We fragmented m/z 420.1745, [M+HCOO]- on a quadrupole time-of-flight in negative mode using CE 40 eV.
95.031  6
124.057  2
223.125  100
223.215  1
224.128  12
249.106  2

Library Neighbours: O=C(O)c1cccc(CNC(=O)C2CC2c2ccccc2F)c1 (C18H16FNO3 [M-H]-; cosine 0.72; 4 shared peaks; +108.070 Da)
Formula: C20H23F2N3O2
Precursor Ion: C21H24F2N3O4-
Fragments: 223.125 C12H16FN2O-; 95.031 C6H4F-
Groups: amide, urea, benzene ring, aryl fluoride
Smiles: CCCC(NC(=O)NCc1ccc(F)cc1)C(=O)NCc1ccc(F)cc1
